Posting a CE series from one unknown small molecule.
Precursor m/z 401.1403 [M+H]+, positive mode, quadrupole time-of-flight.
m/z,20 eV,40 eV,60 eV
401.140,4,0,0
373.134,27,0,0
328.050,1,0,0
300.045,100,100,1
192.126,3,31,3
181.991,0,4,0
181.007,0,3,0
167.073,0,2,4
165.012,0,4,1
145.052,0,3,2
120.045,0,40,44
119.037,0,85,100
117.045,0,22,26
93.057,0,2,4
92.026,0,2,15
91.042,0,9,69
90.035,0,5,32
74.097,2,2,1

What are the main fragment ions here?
120.045 C7H6NO+; 91.042 C6H5N+; 90.035 C6H4N+
Composition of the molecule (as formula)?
C18H20N6O3S
Structure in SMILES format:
CCN(CC)C(=O)c1ccc(NS(=O)(=O)c2cccc(-n3cnnn3)c2)cc1
